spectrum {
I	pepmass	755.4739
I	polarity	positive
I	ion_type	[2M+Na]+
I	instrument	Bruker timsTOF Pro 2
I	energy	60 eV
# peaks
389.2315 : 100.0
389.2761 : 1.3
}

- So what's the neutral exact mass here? 366.2420
- What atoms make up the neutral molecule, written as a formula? C22H30N4O
